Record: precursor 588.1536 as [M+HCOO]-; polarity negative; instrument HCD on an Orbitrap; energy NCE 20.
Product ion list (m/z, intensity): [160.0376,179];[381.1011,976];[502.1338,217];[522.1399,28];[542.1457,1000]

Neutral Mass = 543.1552
Formula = C26H24F3N5O3S
Fragments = 542.1457 C26H23F3N5O3S-
Groups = sulfonamide, urea, benzene ring, pyrazole, trifluoromethyl
Smiles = NS(=O)(=O)c1ccc(-n2nc(CCCNC(=O)Nc3ccc(C(F)(F)F)cc3)cc2-c2ccccc2)cc1
Name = PTUPB
